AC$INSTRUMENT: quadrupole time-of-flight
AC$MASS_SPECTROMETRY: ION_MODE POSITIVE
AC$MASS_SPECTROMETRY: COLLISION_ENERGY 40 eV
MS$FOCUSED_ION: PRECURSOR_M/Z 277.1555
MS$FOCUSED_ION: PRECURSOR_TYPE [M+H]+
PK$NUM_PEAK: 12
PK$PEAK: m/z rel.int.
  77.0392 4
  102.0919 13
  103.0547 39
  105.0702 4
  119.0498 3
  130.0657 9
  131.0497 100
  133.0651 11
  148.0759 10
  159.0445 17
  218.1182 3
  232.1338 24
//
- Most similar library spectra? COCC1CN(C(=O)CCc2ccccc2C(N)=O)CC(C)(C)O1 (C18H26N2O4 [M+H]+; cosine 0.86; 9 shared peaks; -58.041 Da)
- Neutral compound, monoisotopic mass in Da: 276.1474
- Formula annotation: C15H20N2O3
- Identify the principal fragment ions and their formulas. 232.1338 C14H18NO2+, 159.0445 C10H7O2+, 148.0759 C9H10NO+, 133.0651 C9H9O+, 131.0497 C9H7O+, 130.0657 C9H8N+, 103.0547 C8H7+, 102.0919 C5H12NO+
- Top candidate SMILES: CC1CN(C(=O)CCc2ccccc2C(N)=O)CCO1
